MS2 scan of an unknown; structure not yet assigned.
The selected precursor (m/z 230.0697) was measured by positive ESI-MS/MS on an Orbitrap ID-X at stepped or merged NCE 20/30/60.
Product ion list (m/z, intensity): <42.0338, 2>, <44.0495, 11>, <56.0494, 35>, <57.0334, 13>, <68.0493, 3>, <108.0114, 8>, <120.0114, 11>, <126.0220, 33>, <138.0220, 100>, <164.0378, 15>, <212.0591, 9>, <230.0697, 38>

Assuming [M+H]+, subtracting the adduct gives 230.0697 - 1.0073 = 229.0624 Da for the neutral.
Even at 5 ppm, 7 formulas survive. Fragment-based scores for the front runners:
C5H13FN3O4P -1.5 ppm, 30%
C6H15NO6S +1.8 ppm, 99%
C9H12ClN3O2 +2.7 ppm, 30%
C8H12N3O3P +3.5 ppm, 86%
C7H11N5O2S -4.0 ppm, 34%
Unlike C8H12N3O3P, C6H15NO6S can explain m/z 120.0114, namely as C3H6NO2S+.
Top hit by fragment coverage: C6H15NO6S [+1.8 ppm, RDBE 0]
Product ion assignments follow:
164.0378 C5H10NO3S+, loss of CH6O3
138.0220 C3H8NO3S+, loss of C3H8O3
126.0220 C2H8NO3S+, loss of C4H8O3
120.0114 C3H6NO2S+, loss of C3H10O4
57.0334 C3H5O+, loss of C3H11NO5S
56.0494 C3H6N+, loss of C3H10O6S
44.0495 C2H6N+, loss of C4H10O6S
Substructure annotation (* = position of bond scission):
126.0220 *NCCS(=O)(=O)O
The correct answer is TES, C6H15NO6S, SMILES O=S(=O)(O)CCNC(CO)(CO)CO.
